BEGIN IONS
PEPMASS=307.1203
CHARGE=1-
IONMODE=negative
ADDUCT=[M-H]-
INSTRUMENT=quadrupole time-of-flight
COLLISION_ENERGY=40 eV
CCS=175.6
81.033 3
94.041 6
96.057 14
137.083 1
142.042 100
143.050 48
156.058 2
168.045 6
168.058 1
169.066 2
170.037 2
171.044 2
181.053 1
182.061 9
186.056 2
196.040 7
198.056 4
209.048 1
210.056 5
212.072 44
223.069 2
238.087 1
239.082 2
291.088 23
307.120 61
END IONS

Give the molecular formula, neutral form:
C17H16N4O2
Which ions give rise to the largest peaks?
291.088 C16H11N4O2-, 212.072 C13H10NO2-, 182.061 C12H8NO-, 143.050 C10H7O-, 96.057 C4H6N3-
Report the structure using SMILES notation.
CC1c2nncn2CCN1C(=O)c1cccc2cc(O)ccc12
